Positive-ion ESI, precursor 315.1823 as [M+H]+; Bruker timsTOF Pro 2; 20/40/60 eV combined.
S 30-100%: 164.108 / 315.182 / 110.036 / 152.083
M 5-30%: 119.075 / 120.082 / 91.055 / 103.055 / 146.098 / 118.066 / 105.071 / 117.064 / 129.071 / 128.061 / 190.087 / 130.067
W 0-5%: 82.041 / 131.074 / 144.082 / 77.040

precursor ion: C17H23N4O2+
diagnostic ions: 91.055 = benzyl/tropylium
formula: C17H22N4O2
rdbe: 9
name: 2-phenyl-N-[1-(propan-2-yl)-1H-pyrazol-3-yl]morpholine-4-carboxamide
smiles: CC(C)n1ccc(NC(=O)N2CCOC(c3ccccc3)C2)n1
